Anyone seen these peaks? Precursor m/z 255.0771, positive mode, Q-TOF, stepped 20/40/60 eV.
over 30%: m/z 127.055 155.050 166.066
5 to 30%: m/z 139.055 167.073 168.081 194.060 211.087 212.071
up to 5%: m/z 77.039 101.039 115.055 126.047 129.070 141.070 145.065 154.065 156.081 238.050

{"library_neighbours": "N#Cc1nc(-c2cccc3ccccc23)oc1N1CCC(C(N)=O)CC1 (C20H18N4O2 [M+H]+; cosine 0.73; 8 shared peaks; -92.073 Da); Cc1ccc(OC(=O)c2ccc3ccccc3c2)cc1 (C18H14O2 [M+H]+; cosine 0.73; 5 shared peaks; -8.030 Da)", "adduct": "[M+H-NH3]+", "formula": "C14H13N3O3", "fragments": "166.066 C12H8N+, 155.050 C11H7O+, 127.055 C10H7+", "diagnostic_ions": "77.039 = phenyl", "groups": "amide, benzene ring", "smiles": "NC(=O)C(NC(=O)c1ccc2ccccc2c1)C(N)=O"}
